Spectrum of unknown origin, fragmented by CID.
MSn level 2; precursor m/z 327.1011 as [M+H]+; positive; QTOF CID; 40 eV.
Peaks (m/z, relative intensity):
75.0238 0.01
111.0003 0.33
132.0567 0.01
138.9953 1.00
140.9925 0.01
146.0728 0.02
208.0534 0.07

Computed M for [M+H]+: 327.1011 - 1.0073 = 326.0938
Taking C17H15ClN4O from the 80 candidates at 10 ppm (+1.2 ppm error, RDBE 12).
Reading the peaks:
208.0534 C11H11ClNO+, loss of C6H5N3
138.9953 C7H4ClO+, loss of C10H12N4
111.0003 C6H4Cl+, loss of C11H12N4O
Cleavage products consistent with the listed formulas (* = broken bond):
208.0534 *CCN(CC*)C(=O)c1cccc(Cl)c1
138.9953 *C(=O)c1cccc(Cl)c1
111.0003 *c1cccc(Cl)c1
Best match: N#Cc1ccc(N2CCN(C(=O)c3cccc(Cl)c3)CC2)cn1 [C17H15ClN4O]
